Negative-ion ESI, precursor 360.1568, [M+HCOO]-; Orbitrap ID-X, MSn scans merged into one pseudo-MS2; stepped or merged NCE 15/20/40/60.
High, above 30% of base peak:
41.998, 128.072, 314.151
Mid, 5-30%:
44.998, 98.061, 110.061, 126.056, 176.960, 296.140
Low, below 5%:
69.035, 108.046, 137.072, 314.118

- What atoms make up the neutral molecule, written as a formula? C17H21N3O3
- Fragmentation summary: 314.151 C17H20N3O3-; 128.072 C6H10NO2-; 41.998 CNO-
- Which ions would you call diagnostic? 41.998 = cyanate
- SMILES: COc1ccc2ccc(NCC3(C(N)=O)CCOCC3)nc2c1
